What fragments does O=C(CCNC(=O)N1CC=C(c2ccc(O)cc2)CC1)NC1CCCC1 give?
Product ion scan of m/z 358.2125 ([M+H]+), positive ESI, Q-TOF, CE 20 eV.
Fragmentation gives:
> 30 %	176.108 [C11H14NO+] 183.113 [C9H15N2O2+] 273.125 [C15H17N2O3+] 358.213 [C20H28N3O3+]
5–30 %	147.081 [C10H11O+] 157.134 [C8H17N2O+] 159.081 [C11H11O+] 200.140 [C9H18N3O2+]
Collision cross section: 201.2
